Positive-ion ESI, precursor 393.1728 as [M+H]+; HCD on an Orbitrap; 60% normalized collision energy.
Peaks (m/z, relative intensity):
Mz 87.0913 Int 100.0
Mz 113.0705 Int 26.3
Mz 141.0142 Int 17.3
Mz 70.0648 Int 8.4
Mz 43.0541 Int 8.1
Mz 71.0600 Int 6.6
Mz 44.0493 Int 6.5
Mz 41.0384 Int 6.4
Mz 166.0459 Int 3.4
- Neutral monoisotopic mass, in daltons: 392.1660
- Precursor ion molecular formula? C19H23F2N4O3+
- Interpreted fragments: 113.0705 C5H9N2O+; 87.0913 C4H11N2+; 70.0648 C4H8N+
- Calculated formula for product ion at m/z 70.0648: C4H8N+
- Assign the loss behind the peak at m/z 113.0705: C14H14F2N2O2
- Empirical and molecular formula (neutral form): C19H22F2N4O3
- Sum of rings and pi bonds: 10
- Please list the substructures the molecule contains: amide, urea, benzene ring, piperazine, aryl fluoride
- SMILES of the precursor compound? CC(C)C(=O)N1CCN(C(=O)NCc2cc(-c3ccc(F)cc3F)on2)CC1
